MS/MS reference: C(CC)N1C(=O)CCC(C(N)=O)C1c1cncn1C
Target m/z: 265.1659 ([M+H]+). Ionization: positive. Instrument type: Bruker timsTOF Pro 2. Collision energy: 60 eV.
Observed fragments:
MZ = { 70.029,83.060,94.065,98.097,112.076 };
intensity = { 6,100,11,3,26 };
ann = ["C3H4NO+","C4H7N2+","C6H8N+","C6H12N+","C6H10NO+"]
